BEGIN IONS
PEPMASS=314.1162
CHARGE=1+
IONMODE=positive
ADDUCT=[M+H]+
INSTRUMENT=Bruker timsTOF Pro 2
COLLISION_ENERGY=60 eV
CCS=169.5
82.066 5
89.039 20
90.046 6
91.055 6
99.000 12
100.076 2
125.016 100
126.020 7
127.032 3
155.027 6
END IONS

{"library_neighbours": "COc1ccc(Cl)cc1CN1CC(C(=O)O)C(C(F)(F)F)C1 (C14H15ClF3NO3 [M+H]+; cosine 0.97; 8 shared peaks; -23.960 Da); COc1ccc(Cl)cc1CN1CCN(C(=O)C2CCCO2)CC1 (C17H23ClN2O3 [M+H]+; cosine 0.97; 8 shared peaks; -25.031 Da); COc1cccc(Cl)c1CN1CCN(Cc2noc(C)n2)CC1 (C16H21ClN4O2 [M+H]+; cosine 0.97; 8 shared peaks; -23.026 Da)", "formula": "C15H20ClNO4", "precursor_ion": "C15H21ClNO4+", "fragments": "155.027 C8H8ClO+, 127.032 C7H8Cl+, 125.016 C7H6Cl+, 99.000 C5H4Cl+, 91.055 C7H7+, 89.039 C7H5+, 82.066 C5H8N+", "diagnostic_ions": "125.016 = chlorobenzyl; 91.055 = benzyl/tropylium", "smiles": "COc1ccc(Cl)cc1CC(=O)N1CC(OC)CC1CO"}
